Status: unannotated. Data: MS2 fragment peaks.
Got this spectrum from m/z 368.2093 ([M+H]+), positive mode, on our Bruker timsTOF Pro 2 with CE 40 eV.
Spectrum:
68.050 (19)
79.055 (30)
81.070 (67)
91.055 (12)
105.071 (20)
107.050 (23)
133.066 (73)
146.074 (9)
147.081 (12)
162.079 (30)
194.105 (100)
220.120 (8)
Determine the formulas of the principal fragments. 194.105 C8H12N5O+; 133.066 C9H9O+; 81.070 C6H9+. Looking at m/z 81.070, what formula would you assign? C6H9+. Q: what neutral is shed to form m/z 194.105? C12H14O. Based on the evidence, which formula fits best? C20H25N5O2. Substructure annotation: methoxy; aniline nitrogen; benzene ring; pyrimidine. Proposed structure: C1(N(C)c2cc(COC)nc3ncnn23)CC(Oc2ccccc2)C1(C)C.
